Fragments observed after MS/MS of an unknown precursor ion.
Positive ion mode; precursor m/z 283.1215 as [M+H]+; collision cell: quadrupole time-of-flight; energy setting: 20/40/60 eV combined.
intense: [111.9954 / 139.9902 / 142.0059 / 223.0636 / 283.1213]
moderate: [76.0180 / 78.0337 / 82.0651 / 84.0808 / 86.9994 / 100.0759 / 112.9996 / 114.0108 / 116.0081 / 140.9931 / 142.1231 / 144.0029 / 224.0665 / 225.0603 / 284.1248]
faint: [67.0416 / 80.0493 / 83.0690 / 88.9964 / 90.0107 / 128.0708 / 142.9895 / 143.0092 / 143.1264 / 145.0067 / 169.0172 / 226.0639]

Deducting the [M+H]+ adduct from the precursor gives 283.1215 - 1.0073 = 282.1142 Da.
There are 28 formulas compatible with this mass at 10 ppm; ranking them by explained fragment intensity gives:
C14H19ClN2O2 +2.5 ppm, 78%
C13H19N2O3P +3.2 ppm, 78%
C9H16F2N4O4 +0.9 ppm, 62%
C12H15FN4O3 +5.0 ppm, 62%
Fragment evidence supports C14H19ClN2O2 and C13H19N2O3P equally; accepted formula C14H19ClN2O2 at +2.5 ppm with RDBE 6.
Which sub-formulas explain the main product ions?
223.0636 C11H12ClN2O+, loss of C3H8O
142.1231 C8H16NO+, loss of C6H4ClNO
142.0059 C6H5ClNO+, loss of C8H15NO
139.9902 C6H3ClNO+, loss of C8H17NO
114.0108 C5H5ClN+, loss of C9H15NO2
111.9954 C5H3ClN+, loss of C9H17NO2
82.0651 C5H8N+, loss of C9H12ClNO2
Bond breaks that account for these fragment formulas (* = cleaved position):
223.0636 *C1CCCN(C(=O)c2cncc(Cl)c2)C1
142.1231 *N1CCCC(OCCC)C1
142.0059 *C(=O)c1cncc(Cl)c1
139.9902 *C(=O)c1cncc(Cl)c1
Spectrum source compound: C(=O)(c1cncc(Cl)c1)N1CCCC(OCCC)C1, C14H19ClN2O2.
Other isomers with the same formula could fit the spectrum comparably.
